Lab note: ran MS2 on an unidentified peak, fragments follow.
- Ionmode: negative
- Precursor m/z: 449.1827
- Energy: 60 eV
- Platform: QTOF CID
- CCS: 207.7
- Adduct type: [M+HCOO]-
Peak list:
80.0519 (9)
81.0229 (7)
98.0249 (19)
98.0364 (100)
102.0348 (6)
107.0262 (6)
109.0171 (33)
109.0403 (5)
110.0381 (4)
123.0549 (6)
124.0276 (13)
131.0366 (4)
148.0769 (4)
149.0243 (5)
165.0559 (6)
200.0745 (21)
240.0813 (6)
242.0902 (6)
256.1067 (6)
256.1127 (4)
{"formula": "C23H24N4O3", "smiles": "n1c(CC(=O)NCCc2ccccc2)noc1C1CC(=O)N(Cc2ccccc2)C1"}
